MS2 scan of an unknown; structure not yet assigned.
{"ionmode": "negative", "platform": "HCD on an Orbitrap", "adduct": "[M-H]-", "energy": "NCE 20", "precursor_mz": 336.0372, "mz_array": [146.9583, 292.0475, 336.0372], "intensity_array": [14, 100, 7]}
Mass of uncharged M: 337.0442
Precursor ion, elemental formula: C15H14NO4S2-
Product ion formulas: 292.0475 C14H14NO2S2-; 146.9583 C4H3O2S2-
Q: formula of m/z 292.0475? C14H14NO2S2-
What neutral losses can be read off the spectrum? CO2 (carbon dioxide) to 292.0475
Candidate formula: C15H15NO4S2
double_bond_equivalents: 9
Functional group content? carboxylic acid; sulfonamide; benzene ring; thiophene
Molecular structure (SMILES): O=C(O)c1cc(S(=O)(=O)N(Cc2ccccc2)C2CC2)cs1
